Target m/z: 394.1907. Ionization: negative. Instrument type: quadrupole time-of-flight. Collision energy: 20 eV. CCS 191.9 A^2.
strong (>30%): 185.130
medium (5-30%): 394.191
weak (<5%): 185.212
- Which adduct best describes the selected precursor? [M-H]-
- Which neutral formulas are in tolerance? C20H30ClN3O3 (+1.0 ppm), C19H30N3O4P (+1.5 ppm), C14H31ClN7O2P (+3.6 ppm); 65 CHNOPSFCl formulas within 10 ppm
- State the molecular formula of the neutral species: C20H30ClN3O3
- Peak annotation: 185.130 C9H17N2O2-
- Annotated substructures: carboxylic acid, tertiary amine, urea, benzene ring, aryl chloride
- Structure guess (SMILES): CC(C)C(NC(=O)N1CCCC(N(C)CC(=O)O)CC1)c1ccccc1Cl
